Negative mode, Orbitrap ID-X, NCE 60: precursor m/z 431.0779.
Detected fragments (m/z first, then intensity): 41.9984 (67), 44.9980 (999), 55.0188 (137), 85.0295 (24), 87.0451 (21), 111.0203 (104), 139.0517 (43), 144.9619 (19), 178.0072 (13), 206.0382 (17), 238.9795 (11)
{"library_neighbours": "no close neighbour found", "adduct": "[M+HCOO]-", "formula": "C17H20Cl2N2O4", "diagnostic_ions": "41.9984 = cyanate", "smiles": "COC(=O)C(C)CNC(=O)C1CCCN1C(=O)c1cc(Cl)cc(Cl)c1"}
